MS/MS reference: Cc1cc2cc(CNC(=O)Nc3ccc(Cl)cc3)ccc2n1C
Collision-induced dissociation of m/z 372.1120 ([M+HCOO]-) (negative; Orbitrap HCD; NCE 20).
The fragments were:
44.9977,100;126.0110,64;326.1064,58
